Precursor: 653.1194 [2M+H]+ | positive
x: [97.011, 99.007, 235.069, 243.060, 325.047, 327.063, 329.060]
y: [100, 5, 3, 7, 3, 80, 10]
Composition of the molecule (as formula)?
C14H15FN2O2S2
Which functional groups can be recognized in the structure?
aniline nitrogen, sulfonamide, benzene ring, thiophene, aryl fluoride
What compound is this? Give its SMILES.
O=S1(=O)CCCN1c1cc(NCc2ccsc2)ccc1F
MS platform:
Bruker timsTOF Pro 2
Collision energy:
stepped 20/40/60 eV
CCS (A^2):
226.8
